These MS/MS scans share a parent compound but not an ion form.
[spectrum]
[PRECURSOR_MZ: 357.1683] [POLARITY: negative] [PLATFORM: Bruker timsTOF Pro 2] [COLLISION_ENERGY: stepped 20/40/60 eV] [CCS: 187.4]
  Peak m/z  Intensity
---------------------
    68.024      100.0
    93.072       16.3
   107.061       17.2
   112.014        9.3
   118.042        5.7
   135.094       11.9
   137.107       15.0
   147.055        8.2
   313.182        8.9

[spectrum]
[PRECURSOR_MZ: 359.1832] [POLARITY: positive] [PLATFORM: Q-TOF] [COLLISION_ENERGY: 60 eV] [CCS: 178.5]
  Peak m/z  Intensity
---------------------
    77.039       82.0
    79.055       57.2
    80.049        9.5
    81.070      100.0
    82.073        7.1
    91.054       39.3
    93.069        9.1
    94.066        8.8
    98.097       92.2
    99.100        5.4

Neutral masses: 358.1756 from 357.1683 as [M-H]-, 358.1759 from 359.1832 as [M+H]+.
FORMULA: C17H22N6O3
FRAGMENTS: from the [M-H]- precursor, 135.094 C8H11N2-, 112.014 C3H2N3O2-, 107.061 C6H7N2-, 93.072 C7H9-, 68.024 C2H2N3-
SMILES: C1(NC(=O)CCC2(CCC#C)N=N2)CCCCC1n1cc(C(=O)O)nn1
